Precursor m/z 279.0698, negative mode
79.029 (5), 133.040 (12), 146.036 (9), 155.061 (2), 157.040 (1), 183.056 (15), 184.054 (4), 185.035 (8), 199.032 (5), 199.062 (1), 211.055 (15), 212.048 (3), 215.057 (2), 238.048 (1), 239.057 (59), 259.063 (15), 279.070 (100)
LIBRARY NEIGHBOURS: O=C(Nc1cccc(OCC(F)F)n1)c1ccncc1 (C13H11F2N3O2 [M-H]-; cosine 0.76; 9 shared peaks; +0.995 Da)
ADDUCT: [M-H]-
FORMULA: C12H10F2N4O2
GROUPS: amide; pyridine
SMILES: O=C(Nc1cccc(OCC(F)F)n1)c1ccnnc1
INSTRUMENT: Bruker timsTOF Pro 2
COLLISION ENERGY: 20 eV
CCS: 170.2
